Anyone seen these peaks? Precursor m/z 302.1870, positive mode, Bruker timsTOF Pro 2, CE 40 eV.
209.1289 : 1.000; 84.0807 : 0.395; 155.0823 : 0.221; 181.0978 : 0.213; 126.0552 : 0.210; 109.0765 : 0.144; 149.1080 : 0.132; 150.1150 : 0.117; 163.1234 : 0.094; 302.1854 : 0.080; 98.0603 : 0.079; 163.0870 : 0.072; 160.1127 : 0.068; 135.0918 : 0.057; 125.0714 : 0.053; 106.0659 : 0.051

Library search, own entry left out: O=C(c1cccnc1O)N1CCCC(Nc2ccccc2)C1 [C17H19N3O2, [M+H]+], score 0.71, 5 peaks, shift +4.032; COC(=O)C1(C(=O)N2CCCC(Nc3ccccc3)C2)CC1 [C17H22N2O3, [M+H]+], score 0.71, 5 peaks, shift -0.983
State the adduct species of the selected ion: [M+H]+
From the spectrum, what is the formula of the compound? C17H23N3O2
Unsaturation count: 8
What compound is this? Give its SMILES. C1(=O)CC(C(=O)N2CCCC(Nc3ccccc3)C2)CCN1
